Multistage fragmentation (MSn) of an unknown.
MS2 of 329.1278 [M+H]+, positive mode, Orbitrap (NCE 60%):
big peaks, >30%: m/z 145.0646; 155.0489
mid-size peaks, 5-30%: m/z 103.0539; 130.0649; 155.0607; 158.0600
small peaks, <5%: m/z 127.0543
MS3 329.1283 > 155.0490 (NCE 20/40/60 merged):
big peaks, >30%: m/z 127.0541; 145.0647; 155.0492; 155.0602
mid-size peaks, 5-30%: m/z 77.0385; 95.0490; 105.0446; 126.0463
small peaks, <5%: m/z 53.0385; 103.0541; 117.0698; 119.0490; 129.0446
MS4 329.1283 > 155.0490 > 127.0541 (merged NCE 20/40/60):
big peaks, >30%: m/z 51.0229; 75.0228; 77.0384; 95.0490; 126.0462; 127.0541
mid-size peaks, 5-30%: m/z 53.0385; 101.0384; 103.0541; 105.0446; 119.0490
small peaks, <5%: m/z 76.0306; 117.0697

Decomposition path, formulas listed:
C21H17N2O2+ -(C10H10N2O)-> C11H7O+ -(CO)-> C10H7+
formula	C21H16N2O2
smiles	O=C(NCc1cncc(-c2ccco2)c1)c1cccc2ccccc12
